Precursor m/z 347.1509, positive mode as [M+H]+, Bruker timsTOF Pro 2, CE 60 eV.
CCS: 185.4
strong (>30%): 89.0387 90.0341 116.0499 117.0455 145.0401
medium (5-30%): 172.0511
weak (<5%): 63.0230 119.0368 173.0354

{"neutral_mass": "346.1430", "precursor_ion": "C20H19N4O2+", "fragments": "173.0354 C9H5N2O2+, 172.0511 C9H6N3O+, 145.0401 C8H5N2O+, 117.0455 C7H5N2+, 116.0499 C8H6N+, 89.0387 C7H5+", "formula": "C20H18N4O2", "rdbe": "14", "groups": "amide; nitrile; benzene ring", "smiles": "CC(C)N(Cc1ccc(C#N)cc1)C(=O)c1n[nH]c2ccccc2c1=O"}
